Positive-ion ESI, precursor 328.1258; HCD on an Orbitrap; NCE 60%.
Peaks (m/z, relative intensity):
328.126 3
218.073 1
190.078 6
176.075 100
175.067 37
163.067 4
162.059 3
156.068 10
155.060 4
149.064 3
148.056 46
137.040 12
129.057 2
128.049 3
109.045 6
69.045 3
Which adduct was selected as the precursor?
[M+H]+
Deduce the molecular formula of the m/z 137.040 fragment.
C8H6FO+
What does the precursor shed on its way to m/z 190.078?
C8H7FO
Composition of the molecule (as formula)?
C18H15F2N3O
Calc. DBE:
12
Molecular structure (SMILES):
Cc1ccc(F)cc1C(=O)NCc1ccc(-n2ccnc2)c(F)c1
